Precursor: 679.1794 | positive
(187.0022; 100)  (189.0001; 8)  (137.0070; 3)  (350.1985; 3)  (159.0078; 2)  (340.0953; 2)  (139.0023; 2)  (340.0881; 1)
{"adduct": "[2M+H]+", "formula": "C15H15F2N3O2S", "smiles": "Cc1noc(C2CCN(C(=O)c3ccc(SC(F)F)cc3)C2)n1", "instrument": "Bruker timsTOF Pro 2", "collision_energy": "60 eV", "ccs": "247.7"}
